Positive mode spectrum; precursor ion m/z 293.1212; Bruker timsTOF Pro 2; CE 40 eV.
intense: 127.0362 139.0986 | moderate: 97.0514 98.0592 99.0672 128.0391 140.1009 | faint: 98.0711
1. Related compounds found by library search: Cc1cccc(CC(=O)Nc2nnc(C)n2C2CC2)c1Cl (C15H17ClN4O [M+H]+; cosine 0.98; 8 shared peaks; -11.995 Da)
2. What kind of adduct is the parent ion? [M+H]+
3. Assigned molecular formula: C14H14F2N4O
4. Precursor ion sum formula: C14H15F2N4O+
5. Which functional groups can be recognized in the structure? amide, benzene ring, aryl fluoride
6. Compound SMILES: Cc1nnc(NC(=O)Cc2ccc(F)cc2F)n1C1CC1
